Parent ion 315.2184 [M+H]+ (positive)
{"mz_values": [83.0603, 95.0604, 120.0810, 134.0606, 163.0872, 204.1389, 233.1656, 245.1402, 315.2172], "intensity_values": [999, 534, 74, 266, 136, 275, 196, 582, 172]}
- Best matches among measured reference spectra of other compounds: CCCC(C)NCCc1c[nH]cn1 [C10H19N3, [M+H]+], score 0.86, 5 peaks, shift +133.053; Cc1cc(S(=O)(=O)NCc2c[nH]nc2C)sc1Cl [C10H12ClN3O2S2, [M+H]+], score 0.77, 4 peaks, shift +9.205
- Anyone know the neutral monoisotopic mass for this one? 314.2107
- What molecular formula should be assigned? C18H26N4O
- Formula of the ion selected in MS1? C18H27N4O+
- What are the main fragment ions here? 245.1402 C13H17N4O+, 204.1389 C13H18NO+, 134.0606 C8H8NO+, 95.0604 C5H7N2+, 83.0603 C4H7N2+
- What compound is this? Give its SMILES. Cc1c(NC(C)C(C)C)cccc1C(=O)NCc1cnn(C)c1
- Instrument: Bruker timsTOF Pro 2
- Collision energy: 20 eV
- CCS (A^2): 187.9
